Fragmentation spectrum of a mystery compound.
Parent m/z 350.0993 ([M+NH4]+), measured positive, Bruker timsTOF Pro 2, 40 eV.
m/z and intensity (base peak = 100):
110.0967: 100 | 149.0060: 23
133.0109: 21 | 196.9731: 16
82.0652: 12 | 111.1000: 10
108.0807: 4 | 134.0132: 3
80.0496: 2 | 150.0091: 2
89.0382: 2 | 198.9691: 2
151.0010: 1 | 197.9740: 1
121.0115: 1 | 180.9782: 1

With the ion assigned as [M+NH4]+, the free molecule has mass 350.0993 - 18.0338 = 332.0655.
Taking C16H16N2O2S2 from the 99 candidates at 10 ppm (+0.5 ppm error, RDBE 10).
Fragment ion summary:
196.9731 C8H5O2S2+, loss of C8H15N3
133.0109 C8H5S+, loss of C8H15N3O2S
110.0967 C7H12N+, loss of C9H8N2O2S2
108.0807 C7H10N+, loss of C9H10N2O2S2
82.0652 C5H8N+, loss of C11H12N2O2S2
Structural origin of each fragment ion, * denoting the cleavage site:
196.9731 *S(=O)(=O)c1csc2ccccc12
133.0109 *c1csc2ccccc12
110.0967 *N(C1CC1)C1(*)CCC1
108.0807 *N(C1CC1)C1(*)CCC1
All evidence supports C16H16N2O2S2 with the connectivity N#CC1(N(C2CC2)S(=O)(=O)c2csc3ccccc23)CCC1.
